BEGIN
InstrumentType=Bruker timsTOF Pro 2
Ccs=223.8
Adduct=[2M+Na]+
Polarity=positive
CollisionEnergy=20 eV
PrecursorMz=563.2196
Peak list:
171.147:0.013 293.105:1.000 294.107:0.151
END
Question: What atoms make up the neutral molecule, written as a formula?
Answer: C11H18N4O2S
Question: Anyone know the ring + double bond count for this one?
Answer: 5
